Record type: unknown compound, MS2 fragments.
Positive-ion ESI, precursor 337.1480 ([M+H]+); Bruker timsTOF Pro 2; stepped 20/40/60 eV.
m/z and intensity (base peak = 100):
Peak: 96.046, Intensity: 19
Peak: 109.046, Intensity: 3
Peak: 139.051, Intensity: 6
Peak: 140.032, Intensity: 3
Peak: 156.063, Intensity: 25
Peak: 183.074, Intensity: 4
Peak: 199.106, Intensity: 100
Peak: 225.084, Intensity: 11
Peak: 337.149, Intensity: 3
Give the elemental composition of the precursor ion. C16H19F2N4O2+. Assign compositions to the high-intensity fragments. 225.084 C11H11F2N2O+; 199.106 C10H13F2N2+; 156.063 C8H8F2N+. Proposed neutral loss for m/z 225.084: C5H8N2O. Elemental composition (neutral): C16H18F2N4O2. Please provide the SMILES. Cc1ocnc1CNC(=O)N1CCN(c2cc(F)ccc2F)CC1.
